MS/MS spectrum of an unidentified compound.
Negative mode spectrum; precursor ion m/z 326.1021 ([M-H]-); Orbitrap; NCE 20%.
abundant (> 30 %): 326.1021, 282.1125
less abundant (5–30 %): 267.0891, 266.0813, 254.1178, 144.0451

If [M-H]- is correct, the neutral compound is 326.1021 + 1.0073 = 327.1094 Da.
There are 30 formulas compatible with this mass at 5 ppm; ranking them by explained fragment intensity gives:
C16H19F2NO2S -3.3 ppm, 100%
C18H17NO5 -4.0 ppm, 100%
C9H19FN5O5P -4.3 ppm, 100%
C10H19ClFN5O4 -4.8 ppm, 100%
C10H21N3O7S -2.0 ppm, 77%
Coverage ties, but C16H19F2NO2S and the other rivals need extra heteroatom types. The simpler C18H17NO5 is right (-4.0 ppm; RDBE 11).
Product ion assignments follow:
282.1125 C17H16NO3-, loss of carbon dioxide (CO2)
267.0891 C16H13NO3-, loss of C2H3O2
266.0813 C16H12NO3-, loss of C2H4O2
254.1178 C16H16NO2-, loss of C2O3
144.0451 C9H6NO-, loss of C9H10O4
Bond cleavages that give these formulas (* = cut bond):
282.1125 *c1ccccc1NC(=O)C=Cc1ccc(OC)c(OC)c1
144.0451 *C=CC(=O)Nc1ccccc1*
Identified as tranilast (C18H17NO5); SMILES: COc1ccc(C=CC(=O)Nc2ccccc2C(=O)O)cc1OC
What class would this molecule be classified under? Cinnamic acid amides
